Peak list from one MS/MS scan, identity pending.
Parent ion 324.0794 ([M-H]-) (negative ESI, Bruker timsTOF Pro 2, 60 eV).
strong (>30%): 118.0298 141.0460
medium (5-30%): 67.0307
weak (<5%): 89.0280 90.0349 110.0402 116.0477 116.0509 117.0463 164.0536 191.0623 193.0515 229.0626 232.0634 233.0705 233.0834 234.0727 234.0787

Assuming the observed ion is [M-H]-, M is 324.0794 + 1.0073 = 325.0867 Da.
formula_candidates=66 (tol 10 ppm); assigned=C17H12FN3O3; error=+1.3 ppm; rdbe=13
Taking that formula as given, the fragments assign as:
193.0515 C13H7NO-, loss of C4H4FN2O2
141.0460 C9H5N2-, loss of C8H6FNO3
118.0298 C7H4NO-, loss of C10H7FN2O2
110.0402 C6H5FN-, loss of C11H6N2O3
67.0307 C3H3N2-, loss of C14H8FNO3
Note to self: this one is O=C(O)c1ccc(F)c(NC(=O)c2cccc(-n3cccn3)c2)c1, C17H12FN3O3.
